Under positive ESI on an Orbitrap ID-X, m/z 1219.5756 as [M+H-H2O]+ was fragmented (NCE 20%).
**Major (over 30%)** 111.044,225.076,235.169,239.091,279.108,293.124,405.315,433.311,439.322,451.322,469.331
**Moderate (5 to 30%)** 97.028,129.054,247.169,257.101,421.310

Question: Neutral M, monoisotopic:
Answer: 1236.5775
Question: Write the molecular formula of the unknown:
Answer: C58H92O28
Question: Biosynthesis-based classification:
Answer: Terpenoids; Triterpenoids; Oleanane triterpenoids
Question: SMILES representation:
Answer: CC1OC(OC2C(OC(=O)C34CCC(C)(C)CC3C3=CCC5C6(C)CC(O)C(OC7OC(C(=O)O)C(O)C(O)C7O)C(C)(CO)C6C(O)CC5(C)C3(C)CC4)OCC(O)C2O)C(O)C(O)C1OC1OCC(O)C(OC2OC(C)C(O)C(O)C2O)C1O
Question: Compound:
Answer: Butyroside C
